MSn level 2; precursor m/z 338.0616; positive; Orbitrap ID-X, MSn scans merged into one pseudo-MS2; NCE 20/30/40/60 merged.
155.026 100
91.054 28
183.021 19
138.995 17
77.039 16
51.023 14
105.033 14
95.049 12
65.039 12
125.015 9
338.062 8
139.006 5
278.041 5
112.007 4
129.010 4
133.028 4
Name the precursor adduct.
[M+H]+
Neutral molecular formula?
C16H16ClNO3S
Any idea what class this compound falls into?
Carboxylic acids and derivatives / Amino acids, peptides, and analogues
Resolved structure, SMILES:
COC(=O)C(c1ccccc1Cl)N1CCC2SC(=O)C=C2C1
What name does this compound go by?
clopidogrel thiolactone
